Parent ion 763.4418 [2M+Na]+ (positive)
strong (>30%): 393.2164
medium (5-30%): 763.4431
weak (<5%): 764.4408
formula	C22H30N2O3
instrument	Bruker timsTOF Pro 2
collision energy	stepped 20/40/60 eV
ccs	280.4
